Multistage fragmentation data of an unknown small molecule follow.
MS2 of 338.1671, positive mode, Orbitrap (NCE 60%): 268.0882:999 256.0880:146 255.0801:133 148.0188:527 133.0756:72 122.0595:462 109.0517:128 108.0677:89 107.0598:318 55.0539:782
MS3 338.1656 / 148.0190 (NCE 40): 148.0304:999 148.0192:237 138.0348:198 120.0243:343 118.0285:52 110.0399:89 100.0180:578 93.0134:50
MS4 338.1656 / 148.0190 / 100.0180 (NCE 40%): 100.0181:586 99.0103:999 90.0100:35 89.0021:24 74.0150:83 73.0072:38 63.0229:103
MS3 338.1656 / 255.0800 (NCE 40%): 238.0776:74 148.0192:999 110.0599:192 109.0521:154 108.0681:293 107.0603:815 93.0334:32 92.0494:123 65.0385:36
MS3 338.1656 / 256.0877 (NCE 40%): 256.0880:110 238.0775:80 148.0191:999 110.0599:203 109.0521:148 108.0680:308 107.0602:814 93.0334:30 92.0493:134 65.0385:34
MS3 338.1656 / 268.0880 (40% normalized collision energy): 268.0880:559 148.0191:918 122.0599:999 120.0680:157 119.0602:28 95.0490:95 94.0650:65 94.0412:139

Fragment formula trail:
C20H21FN3O+, minus C12H18N2 gives C8H3FNO+, minus CHFO gives C7H2N+
C20H21FN3O+, minus C6H10 gives C14H11FN3O+
C20H21FN3O+, minus C5H10 gives C15H11FN3O+
adduct	[M+H]+
formula	C20H20FN3O
smiles	CC1CCCCN1c1ccc(NC(=O)c2ccc(C#N)cc2F)cc1
